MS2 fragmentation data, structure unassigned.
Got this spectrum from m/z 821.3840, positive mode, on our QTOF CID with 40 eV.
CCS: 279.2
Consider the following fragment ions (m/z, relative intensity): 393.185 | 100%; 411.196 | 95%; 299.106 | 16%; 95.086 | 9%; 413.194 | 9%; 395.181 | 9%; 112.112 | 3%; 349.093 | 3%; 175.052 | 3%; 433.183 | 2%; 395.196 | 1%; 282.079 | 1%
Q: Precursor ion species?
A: [2M+H]+
Q: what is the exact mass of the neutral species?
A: 410.1875
Q: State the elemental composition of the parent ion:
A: C40H61N4O10S2+
Q: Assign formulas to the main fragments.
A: 299.106 C13H19N2O4S+, 112.112 C7H14N+, 95.086 C7H11+
Q: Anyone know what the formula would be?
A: C20H30N2O5S
Q: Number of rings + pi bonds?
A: 7
Q: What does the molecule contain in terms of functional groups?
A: amide, alcohol, sulfonamide, benzene ring, morpholine
Q: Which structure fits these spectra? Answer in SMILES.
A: CC1(CO)CCCC1NC(=O)CCc1ccc(S(=O)(=O)N2CCOCC2)cc1
